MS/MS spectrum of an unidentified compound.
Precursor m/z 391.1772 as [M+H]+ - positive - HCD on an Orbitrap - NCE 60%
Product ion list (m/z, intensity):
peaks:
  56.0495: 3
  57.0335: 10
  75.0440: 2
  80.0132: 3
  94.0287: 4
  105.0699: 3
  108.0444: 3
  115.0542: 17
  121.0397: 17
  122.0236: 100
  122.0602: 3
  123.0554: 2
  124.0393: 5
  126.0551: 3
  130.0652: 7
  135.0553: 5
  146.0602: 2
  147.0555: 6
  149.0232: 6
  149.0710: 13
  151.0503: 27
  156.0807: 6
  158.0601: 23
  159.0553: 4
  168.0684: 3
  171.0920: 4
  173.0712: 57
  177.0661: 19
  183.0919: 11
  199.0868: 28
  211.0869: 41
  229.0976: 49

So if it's [M+H]+, the molecule itself is 391.1772 - 1.0073 = 390.1699 Da.
Within 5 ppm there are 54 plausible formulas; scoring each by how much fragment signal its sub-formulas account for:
C19H23FN4O4 -1.1 ppm, 100%
C22H22N4O3 +1.9 ppm, 100%
C20H27N2O4P -2.4 ppm, 100%
C21H27ClN2O3 -2.8 ppm, 100%
C12H20F2N10O3 +2.9 ppm, 92%
Fragment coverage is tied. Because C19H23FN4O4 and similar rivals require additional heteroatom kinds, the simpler C22H22N4O3 is chosen (+1.9 ppm; RDBE 14).
Breaking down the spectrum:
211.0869 C13H11N2O+, loss of C9H12N2O2
199.0868 C12H11N2O+, loss of C10H12N2O2
183.0919 C12H11N2+, loss of C10H12N2O3
177.0661 C9H9N2O2+, loss of C13H14N2O
173.0712 C10H9N2O+, loss of C12H14N2O2
151.0503 C7H7N2O2+, loss of C15H16N2O
149.0710 C8H9N2O+, loss of C14H14N2O2
122.0236 C6H4NO2+, loss of C16H19N3O
121.0397 C6H5N2O+, loss of C16H18N2O2
Candidate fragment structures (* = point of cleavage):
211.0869 *CC(C*)n1nc(-c2ccccc2)ccc1=O
173.0712 *n1nc(-c2ccccc2)ccc1=O
122.0236 *Oc1ccc(C(*)=O)cn1
Our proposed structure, c1ccccc1-c1ccc(=O)n(C2CN(C(=O)c3ccc(OC(C)C)nc3)C2)n1, matches the formula C22H22N4O3.
